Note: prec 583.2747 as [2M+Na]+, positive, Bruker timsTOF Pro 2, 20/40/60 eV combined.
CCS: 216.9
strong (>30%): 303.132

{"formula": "C14H20N2O4"}
